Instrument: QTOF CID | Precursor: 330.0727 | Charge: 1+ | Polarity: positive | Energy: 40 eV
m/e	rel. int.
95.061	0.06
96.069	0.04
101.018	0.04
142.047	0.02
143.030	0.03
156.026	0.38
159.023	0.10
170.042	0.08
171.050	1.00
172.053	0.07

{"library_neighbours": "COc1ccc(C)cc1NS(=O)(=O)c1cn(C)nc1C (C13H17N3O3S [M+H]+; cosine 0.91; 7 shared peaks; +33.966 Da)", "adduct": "[M+H]+", "formula": "C13H13F2N3O3S", "precursor_ion": "C13H14F2N3O3S+", "smiles": "Cc1nc(S(=O)(=O)N2CCOc3c(F)ccc(F)c32)cn1C", "name": "4-[(1,2-dimethyl-1H-imidazol-4-yl)sulfonyl]-5,8-difluoro-3,4-dihydro-2H-1,4-benzoxazine"}
